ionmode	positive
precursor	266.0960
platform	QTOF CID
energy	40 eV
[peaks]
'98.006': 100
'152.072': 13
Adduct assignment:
[M+H]+
Possible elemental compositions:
C12H15N3O2S (+0.9 ppm), C12H12F5N (-1.0 ppm), C10H17FNO4P (+3.0 ppm), C10H20NO3PS (-5.4 ppm), C8H15N3O7 (-8.6 ppm); 22 CHNOPSFCl formulas within 10 ppm
Which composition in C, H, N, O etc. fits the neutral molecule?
C12H15N3O2S
Fragment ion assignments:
152.072 C8H10NO2+, 98.006 C4H4NS+
List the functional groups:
amide; thiazole
Which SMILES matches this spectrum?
CC(C)(C)c1cc(C(=O)NCc2nccs2)no1
